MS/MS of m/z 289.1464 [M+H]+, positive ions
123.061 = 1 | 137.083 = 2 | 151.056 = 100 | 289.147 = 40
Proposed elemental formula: C15H17FN4O
Assign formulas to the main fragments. 151.056 C9H8FO+
Write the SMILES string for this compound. Cc1cc(C(=O)N2CCC(c3nnc[nH]3)C2)cc(C)c1F
What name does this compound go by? 3-[1-(4-fluoro-3,5-dimethylbenzoyl)pyrrolidin-3-yl]-4H-1,2,4-triazole
MS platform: Bruker timsTOF Pro 2
CE: 20 eV
Collision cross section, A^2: 168.6
